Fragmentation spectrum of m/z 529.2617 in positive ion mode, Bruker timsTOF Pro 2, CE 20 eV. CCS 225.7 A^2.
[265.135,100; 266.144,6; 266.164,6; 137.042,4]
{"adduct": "[2M+H]+", "formula": "C14H17FN2O2", "fragments": "265.135 C14H18FN2O2+"}
